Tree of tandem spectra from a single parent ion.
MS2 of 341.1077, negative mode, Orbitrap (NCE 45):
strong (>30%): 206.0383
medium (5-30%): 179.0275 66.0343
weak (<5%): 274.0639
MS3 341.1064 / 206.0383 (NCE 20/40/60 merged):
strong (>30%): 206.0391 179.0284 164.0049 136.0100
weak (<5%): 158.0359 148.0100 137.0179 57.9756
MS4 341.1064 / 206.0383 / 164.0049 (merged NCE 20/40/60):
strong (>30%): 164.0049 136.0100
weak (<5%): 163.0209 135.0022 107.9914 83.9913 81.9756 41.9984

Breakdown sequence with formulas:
C17H17N4O2S-, minus C8H9NO gives C9H8N3OS-, minus C2H4N gives C7H4N2OS-
{"adduct": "[M-H]-", "formula": "C17H18N4O2S", "smiles": "CC(=O)Nc1ccc2nc(NC(=O)CCCn3cccc3)sc2c1"}
